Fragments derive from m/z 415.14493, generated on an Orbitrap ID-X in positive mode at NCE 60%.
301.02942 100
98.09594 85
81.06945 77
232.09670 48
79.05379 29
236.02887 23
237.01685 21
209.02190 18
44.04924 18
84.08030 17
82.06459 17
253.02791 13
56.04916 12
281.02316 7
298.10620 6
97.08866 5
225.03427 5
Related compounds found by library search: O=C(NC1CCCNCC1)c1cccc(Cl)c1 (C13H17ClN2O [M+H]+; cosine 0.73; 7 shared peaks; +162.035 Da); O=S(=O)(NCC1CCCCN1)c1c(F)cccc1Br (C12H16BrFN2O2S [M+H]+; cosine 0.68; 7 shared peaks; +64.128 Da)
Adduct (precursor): [M+H]+
What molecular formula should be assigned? C17H20F6N2O3
Name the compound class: Benzene and substituted derivatives / Benzoic acids and derivatives
Which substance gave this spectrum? flecainide
Proposed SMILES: O=C(NCC1CCCCN1)c1cc(OCC(F)(F)F)ccc1OCC(F)(F)F
